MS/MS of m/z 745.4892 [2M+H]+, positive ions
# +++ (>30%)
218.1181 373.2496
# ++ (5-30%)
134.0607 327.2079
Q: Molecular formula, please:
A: C22H32N2O3
Q: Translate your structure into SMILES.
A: CC(C)CC(=O)Nc1ccc(C(=O)N2CCC3(CC(OCC)C3)C2)cc1C
Q: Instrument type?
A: Bruker timsTOF Pro 2
Q: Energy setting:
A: 60 eV
Q: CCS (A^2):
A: 287.4
